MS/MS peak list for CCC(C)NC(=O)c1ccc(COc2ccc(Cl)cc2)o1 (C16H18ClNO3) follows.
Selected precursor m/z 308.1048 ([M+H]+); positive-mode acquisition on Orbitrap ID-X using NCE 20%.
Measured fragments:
81.033 22 C5H5O+
124.039 14 C6H6NO2+
125.047 4 C6H7NO2+
152.107 3 C9H14NO+
180.102 100 C10H14NO2+
181.110 67 C10H15NO2+
216.041 6
308.104 22 C16H19ClNO3+
